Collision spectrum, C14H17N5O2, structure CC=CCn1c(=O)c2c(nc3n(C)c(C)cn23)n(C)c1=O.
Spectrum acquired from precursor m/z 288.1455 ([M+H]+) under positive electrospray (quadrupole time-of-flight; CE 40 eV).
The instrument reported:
122.0717 (54), 136.0876 (28), 149.0824 (16), 163.0983 (100), 176.0699 (22), 188.0936 (15, C9H10N5+), 190.1092 (15, C9H12N5+), 191.0933 (55), 216.0885 (26, C10H10N5O+), 234.0993 (95, C10H12N5O2+)
CCS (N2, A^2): 163.7
